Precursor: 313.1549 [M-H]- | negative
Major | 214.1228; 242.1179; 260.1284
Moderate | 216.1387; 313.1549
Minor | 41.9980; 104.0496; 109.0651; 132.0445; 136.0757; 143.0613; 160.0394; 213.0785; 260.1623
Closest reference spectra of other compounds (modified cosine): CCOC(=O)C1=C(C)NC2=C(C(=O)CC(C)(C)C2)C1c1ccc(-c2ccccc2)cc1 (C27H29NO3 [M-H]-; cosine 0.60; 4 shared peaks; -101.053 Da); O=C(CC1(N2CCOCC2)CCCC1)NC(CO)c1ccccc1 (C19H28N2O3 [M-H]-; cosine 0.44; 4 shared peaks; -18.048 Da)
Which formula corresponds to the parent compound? C18H22N2O3
Which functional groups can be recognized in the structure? carboxylic acid; amide; nitrile; benzene ring
Can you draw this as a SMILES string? N#CCCN(Cc1ccccc1)C(=O)C1CCCCC1C(=O)O
Instrument: Orbitrap ID-X
CE: NCE 15/20/60 merged
